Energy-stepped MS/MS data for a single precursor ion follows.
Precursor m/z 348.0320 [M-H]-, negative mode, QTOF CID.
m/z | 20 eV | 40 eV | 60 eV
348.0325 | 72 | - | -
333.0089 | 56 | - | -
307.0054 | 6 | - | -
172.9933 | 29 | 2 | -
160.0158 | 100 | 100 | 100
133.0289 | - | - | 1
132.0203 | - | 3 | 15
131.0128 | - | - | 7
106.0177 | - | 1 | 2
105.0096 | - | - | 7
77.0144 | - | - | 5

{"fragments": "333.0089 C15H9Cl2N3O2-; 172.9933 C8H7Cl2-; 160.0158 C7H2N3O2-; 132.0203 C6H2N3O-", "formula": "C16H13Cl2N3O2", "smiles": "Cc1noc2ncc(NC(=O)C(C)c3ccc(Cl)c(Cl)c3)cc12", "name": "2-(3,4-dichlorophenyl)-N-{3-methyl-[1,2]oxazolo[5,4-b]pyridin-5-yl}propanamide"}
